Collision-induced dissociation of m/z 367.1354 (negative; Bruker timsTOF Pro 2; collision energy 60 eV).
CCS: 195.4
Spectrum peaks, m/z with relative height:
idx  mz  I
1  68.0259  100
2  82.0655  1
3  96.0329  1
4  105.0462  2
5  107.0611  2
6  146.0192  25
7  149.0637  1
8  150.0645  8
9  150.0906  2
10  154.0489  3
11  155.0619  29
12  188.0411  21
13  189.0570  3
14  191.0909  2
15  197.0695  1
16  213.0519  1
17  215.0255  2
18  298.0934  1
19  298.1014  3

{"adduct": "[M-H]-", "neutral_mass": "368.1419", "precursor_ion": "C18H19N6OS-", "fragments": "188.0411 C10H8N2S-; 68.0259 C2H2N3-", "formula": "C18H20N6OS", "rdbe": "12", "groups": "urea, benzene ring, piperidine, thiazole", "name": "N-[5-(2-methylphenyl)-1,3-thiazol-2-yl]-3-(1H-1,2,3-triazol-1-yl)piperidine-1-carboxamide", "smiles": "Cc1ccccc1-c1cnc(NC(=O)N2CCCC(n3ccnn3)C2)s1"}
